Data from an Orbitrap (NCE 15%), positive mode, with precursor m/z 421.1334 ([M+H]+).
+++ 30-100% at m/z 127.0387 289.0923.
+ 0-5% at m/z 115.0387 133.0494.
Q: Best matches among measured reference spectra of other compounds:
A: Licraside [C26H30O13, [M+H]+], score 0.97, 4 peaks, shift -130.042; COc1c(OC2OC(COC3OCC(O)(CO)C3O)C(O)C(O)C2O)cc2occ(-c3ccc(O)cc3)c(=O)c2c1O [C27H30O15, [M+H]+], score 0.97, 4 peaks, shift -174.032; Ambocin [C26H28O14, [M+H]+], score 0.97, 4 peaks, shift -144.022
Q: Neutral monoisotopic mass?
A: 420.1268
Q: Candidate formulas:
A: C11H22F6N4O4S (-1.1 ppm), C19H21FN4O4S (-1.5 ppm), C17H24O12 (-1.6 ppm), C19H27ClF2N2S2 (-2.6 ppm); 113 CHNOPSFCl formulas within 5 ppm
Q: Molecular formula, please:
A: C17H24O12
Q: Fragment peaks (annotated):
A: 289.0923 C12H17O8+, 127.0387 C6H7O3+
Q: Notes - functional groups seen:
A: alcohol, glycoside
Q: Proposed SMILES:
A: Cc1occc(=O)c1OC1OC(COC2OCC(O)(CO)C2O)C(O)C(O)C1O
